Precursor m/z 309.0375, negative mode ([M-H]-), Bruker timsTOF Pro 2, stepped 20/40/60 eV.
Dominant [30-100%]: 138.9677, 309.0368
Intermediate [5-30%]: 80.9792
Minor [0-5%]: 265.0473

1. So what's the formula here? C13H14N2O3S2
2. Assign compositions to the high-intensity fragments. 138.9677 C6H3S2-
3. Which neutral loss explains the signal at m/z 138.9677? C7H10N2O3
4. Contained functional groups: carboxylic acid; amide; tertiary amine; piperazine; thiophene
5. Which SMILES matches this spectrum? N1(CC(=O)O)CCN(C(=O)c2cc3sccc3s2)CC1
